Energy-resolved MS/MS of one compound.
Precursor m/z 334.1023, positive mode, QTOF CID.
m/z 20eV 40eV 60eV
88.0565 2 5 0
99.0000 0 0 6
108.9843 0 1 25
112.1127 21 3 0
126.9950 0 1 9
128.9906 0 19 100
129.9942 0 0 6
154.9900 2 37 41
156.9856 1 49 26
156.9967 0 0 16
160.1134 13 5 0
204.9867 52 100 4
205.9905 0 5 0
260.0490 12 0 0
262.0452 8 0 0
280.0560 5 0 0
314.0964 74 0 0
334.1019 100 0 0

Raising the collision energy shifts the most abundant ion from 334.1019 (C15H19ClF2NO3+) to 128.9906 (C6H3ClF+).
What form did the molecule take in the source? [M+H]+. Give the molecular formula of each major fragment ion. 314.0964 C15H18ClFNO3+; 260.0490 C11H12ClFNO3+; 204.9867 C8H4ClF2O2+; 156.9856 C7H3ClFO+; 154.9900 C7H4ClO2+; 128.9906 C6H3ClF+; 112.1127 C7H14N+; 108.9843 C6H2Cl+. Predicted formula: C15H18ClF2NO3. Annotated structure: CCC1CN(C(=O)c2cc(Cl)ccc2OC(F)F)CCCO1.
